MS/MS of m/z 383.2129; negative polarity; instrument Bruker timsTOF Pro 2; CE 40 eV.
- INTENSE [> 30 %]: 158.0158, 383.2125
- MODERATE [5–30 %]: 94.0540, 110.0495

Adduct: [M-H]-
Precursor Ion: C18H31N4O3S-
Formula: C18H32N4O3S
Rdbe: 5
Smiles: Cc1n[nH]c(C)c1S(=O)(=O)N1CCC(NCC2CCOC2C(C)C)CC1
